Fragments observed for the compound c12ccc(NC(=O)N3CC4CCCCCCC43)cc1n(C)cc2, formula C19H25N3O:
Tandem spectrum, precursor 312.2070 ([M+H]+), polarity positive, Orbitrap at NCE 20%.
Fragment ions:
+++ [30-100%]: 202.097 173.071
++ [5-30%]: 312.207 140.143
+ [0-5%]: 81.070 123.117
